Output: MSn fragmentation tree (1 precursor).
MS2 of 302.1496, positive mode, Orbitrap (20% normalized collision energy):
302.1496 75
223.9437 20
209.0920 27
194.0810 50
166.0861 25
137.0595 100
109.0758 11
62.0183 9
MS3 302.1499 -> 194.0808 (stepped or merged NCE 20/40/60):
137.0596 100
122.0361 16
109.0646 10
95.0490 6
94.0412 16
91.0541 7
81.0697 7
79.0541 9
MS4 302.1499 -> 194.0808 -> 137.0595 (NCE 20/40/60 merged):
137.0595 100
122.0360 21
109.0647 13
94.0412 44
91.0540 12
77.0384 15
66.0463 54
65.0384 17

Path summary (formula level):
C16H20N3O3+ -(C6H8N2)-> C10H12NO3+ -(C2H3NO)-> C8H9O2+
1. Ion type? [M+H]+
2. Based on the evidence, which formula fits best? C16H19N3O3
3. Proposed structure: COc1cccc(CNCc2cccnc2)c1OCC(N)=O
4. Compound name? 2-(2-methoxy-6-{[(pyridin-3-ylmethyl)amino]methyl}phenoxy)acetamide
